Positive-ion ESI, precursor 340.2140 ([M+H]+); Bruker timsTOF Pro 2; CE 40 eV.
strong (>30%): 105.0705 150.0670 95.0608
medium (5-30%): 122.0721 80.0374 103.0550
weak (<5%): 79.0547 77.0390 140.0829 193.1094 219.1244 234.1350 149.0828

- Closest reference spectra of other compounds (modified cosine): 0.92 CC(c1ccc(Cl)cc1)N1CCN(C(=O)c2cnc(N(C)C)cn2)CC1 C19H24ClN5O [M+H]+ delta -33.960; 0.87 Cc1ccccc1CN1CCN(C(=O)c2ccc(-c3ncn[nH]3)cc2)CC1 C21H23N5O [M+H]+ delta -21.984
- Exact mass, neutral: 339.2059
- Which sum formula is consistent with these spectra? C19H25N5O
- Top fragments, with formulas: 150.0670 C7H8N3O+; 122.0721 C6H8N3+; 105.0705 C8H9+; 103.0550 C8H7+; 95.0608 C5H7N2+; 80.0374 C4H4N2+; 79.0547 C6H7+; 77.0390 C6H5+
- Functional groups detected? amide, tertiary amine, benzene ring, piperazine
- SMILES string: Cc1ccccc1CN1CCN(C(=O)c2cnc(N(C)C)cn2)CC1
